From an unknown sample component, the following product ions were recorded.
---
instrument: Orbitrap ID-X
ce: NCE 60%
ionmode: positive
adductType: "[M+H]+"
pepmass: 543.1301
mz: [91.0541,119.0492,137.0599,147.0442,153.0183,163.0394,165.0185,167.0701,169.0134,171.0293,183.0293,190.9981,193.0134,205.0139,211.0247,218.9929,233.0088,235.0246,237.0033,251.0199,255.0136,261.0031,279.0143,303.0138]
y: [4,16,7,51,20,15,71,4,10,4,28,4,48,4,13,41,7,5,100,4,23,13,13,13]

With [M+H]+ as the ion type, we get M = 543.1301 - 1.0073 = 542.1228.
Candidates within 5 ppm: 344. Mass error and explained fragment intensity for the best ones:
C22H20FN8O6P +0.1 ppm, 100%
C18H25F3N6O6S2 -0.2 ppm, 100%
C23H20ClFN8O5 -0.2 ppm, 100%
C24H23F4N2O6P -0.3 ppm, 100%
C30H22O10 +2.8 ppm, 100%
Fragment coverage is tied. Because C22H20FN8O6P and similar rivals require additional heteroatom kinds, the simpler C30H22O10 is chosen (+2.8 ppm; RDBE 20).
Working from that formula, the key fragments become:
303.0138 C14H7O8+, loss of C16H16O2
167.0701 C9H11O3+, loss of C21H12O7
165.0185 C8H5O4+, loss of C22H18O6
163.0394 C9H7O3+, loss of C21H16O7
153.0183 C7H5O4+, loss of C23H18O6
147.0442 C9H7O2+, loss of C21H16O8
137.0599 C8H9O2+, loss of C22H14O8
119.0492 C8H7O+, loss of C22H16O9
91.0541 C7H7+, loss of C23H16O10; benzyl/tropylium
What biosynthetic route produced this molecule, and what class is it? Shikimates and Phenylpropanoids; Flavonoids
Isolated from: Toxicodendron succedaneum, Toxicodendron sylvestre
Output: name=Rhusflavone; formula=C30H22O10; smiles=O=C1CC(c2ccc(O)cc2)Oc2cc(O)c(-c3c(O)cc(O)c4c3OC(c3ccc(O)cc3)CC4=O)c(O)c21
